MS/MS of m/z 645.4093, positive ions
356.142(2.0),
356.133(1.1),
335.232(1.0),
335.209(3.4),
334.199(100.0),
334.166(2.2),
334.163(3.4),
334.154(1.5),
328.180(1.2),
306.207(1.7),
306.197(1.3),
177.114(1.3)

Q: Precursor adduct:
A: [2M+Na]+
Q: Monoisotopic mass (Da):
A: 311.2097
Q: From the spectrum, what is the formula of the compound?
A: C17H29NO4
Q: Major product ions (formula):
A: 334.199 C17H29NNaO4+
Q: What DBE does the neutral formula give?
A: 4
Q: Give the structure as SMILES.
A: C(C(=O)N1CCCC(C2CCOCC2)C1)C1(O)CCOCC1
Q: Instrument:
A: Bruker timsTOF Pro 2
Q: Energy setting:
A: 20 eV
Q: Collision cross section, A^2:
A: 251.4
